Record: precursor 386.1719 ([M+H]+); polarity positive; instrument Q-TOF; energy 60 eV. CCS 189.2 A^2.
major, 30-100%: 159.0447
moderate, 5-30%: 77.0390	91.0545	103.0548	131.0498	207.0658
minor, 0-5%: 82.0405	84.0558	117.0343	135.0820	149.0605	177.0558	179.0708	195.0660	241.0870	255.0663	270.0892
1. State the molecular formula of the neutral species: C20H23N3O5
2. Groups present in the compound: lactone; amide; phenol; methoxy; benzene ring; pyrazole
3. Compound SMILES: COc1c(C)c2c(c(O)c1CC=C(C)CCC(=O)Nc1cn[nH]c1)C(=O)OC2
